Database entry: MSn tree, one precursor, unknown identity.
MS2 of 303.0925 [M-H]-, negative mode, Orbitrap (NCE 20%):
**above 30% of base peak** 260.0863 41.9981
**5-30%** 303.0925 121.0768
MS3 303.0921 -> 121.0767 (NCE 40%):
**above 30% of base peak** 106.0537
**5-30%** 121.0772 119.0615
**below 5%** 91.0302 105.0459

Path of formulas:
C14H15N4O2S- -(C7H6N2O2S)-> C7H9N2-
Formula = C14H16N4O2S
Smiles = NC(=O)c1ccc(C(=O)N2CCC(c3ncc[nH]3)CC2)s1
Name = 5-[4-(1H-imidazol-2-yl)piperidine-1-carbonyl]thiophene-2-carboxamide
